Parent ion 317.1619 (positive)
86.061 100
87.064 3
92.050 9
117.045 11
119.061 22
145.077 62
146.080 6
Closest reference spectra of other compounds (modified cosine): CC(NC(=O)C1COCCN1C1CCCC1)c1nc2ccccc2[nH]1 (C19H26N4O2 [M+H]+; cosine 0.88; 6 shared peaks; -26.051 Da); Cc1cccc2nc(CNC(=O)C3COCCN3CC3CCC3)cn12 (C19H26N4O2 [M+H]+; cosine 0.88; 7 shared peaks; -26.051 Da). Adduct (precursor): [M+H]+. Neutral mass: 316.1535. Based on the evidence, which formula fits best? C16H20N4O3. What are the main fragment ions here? 145.077 C9H9N2+, 119.061 C7H7N2+, 117.045 C7H5N2+, 92.050 C6H6N+, 86.061 C4H8NO+. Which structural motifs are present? amide; pyridine; morpholine; imidazole. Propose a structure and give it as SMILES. CC(=O)N1CCOCC1C(=O)NCc1cn2c(C)cccc2n1. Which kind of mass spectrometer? Bruker timsTOF Pro 2. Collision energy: 60 eV. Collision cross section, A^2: 171.1.
